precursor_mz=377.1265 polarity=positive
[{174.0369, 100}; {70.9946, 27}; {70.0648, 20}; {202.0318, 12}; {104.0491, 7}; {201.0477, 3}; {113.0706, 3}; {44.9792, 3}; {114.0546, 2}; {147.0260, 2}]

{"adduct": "[M+H]+", "formula": "C17H20N4O4S", "fragments": "202.0318 C11H8NOS+; 201.0477 C11H9N2S+; 174.0369 C10H8NS+; 113.0706 C5H9N2O+; 70.0648 C4H8N+", "smiles": "NC(=O)NCCCC(NC(=O)Cc1csc(-c2ccccc2)n1)C(=O)O", "instrument": "Orbitrap ID-X", "collision_energy": "60% (normalized)"}
